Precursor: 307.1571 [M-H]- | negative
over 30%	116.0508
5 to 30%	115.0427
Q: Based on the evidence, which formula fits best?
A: C18H20N4O
Q: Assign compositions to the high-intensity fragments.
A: 116.0508 C8H6N-, 115.0427 C8H5N-
Q: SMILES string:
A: CN(CC1CCn2ccnc2C1)C(=O)c1cc2ccccc2[nH]1
Q: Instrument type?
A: Bruker timsTOF Pro 2
Q: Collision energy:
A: 60 eV
Q: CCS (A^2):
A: 175.8
